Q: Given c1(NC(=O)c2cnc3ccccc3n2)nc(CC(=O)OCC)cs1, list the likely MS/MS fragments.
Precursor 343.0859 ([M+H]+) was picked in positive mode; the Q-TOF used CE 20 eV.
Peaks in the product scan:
m/z            интенсивность  отнесение
--------------------------------------------
343.0865       86             C16H15N4O3S+
315.0552       3              C14H11N4O3S+
297.0447       6              C14H9N4O2S+
269.0499       100            C13H9N4OS+
157.0402       4              C9H5N2O+
129.0454       6              C8H5N2+
